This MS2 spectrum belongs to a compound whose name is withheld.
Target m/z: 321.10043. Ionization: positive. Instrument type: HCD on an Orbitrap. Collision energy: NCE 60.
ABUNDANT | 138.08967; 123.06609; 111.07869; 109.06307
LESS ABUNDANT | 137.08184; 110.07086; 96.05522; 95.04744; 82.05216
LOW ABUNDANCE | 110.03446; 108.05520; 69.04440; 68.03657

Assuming [M+H]+, what neutral mass results? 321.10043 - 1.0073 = 320.0932 Da.
Elemental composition C14H16N4O3S (-3.6 ppm, RDBE 9), picked from 35 formulas within 5 ppm.
Diagnostic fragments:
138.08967 C6H10N4+, loss of C8H7O3S
123.06609 C5H7N4+, loss of C9H10O3S
110.07086 C5H8N3+, loss of C9H9NO3S
109.06307 C5H7N3+, loss of C9H10NO3S
96.05522 C4H6N3+, loss of C10H11NO3S
Each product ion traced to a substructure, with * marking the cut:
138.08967 *Nc1cnc(N(C)C)nc1
96.05522 *Nc1cnc(*)nc1
Formula C14H16N4O3S - structure CN(C)c1ncc(NS(=O)(=O)c2ccc3c(c2)CCO3)cn1.
